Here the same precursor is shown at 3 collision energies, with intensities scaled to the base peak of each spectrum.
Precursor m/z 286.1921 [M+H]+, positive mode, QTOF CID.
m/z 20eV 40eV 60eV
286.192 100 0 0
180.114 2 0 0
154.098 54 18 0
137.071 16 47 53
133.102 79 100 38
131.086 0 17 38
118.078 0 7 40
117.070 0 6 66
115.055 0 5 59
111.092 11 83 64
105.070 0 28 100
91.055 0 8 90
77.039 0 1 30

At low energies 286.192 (C17H24N3O+) dominates the spectrum; 105.070 (C8H9+) does so at high energies.
FORMULA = C17H23N3O
NAME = N-[1-(2,5-dimethylphenyl)ethyl]-1,3,5-trimethyl-1H-pyrazole-4-carboxamide
SMILES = Cc1ccc(C)c(C(C)NC(=O)c2c(C)nn(C)c2C)c1
